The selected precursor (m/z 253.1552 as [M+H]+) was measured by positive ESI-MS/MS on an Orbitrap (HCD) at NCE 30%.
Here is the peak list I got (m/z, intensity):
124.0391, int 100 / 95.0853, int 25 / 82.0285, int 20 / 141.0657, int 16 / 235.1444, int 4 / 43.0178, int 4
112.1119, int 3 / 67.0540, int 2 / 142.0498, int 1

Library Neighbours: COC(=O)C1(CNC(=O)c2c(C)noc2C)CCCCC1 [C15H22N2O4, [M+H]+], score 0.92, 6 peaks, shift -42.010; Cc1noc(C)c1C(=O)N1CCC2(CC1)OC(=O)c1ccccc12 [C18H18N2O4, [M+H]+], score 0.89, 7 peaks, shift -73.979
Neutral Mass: 252.1474
Formula: C13H20N2O3
Precursor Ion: C13H21N2O3+
Fragments: 124.0391 C6H6NO2+, 95.0853 C7H11+, 82.0285 C4H4NO+
Rdbe: 5
Smiles: Cc1noc(C)c1C(=O)NCC1(CO)CCCC1
